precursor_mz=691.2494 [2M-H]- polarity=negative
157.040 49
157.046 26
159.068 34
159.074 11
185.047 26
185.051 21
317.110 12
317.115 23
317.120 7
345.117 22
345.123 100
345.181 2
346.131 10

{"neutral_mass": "346.1291", "formula": "C17H14N8O", "fragments": "345.123 C17H13N8O-; 185.047 C9H5N4O-; 159.068 C8H7N4-", "smiles": "O=C(Cc1ccc(-n2cnnn2)cc1)Nc1cc(-c2ccncc2)n[nH]1", "instrument": "Bruker timsTOF Pro 2", "collision_energy": "40 eV", "ccs": "257.6"}
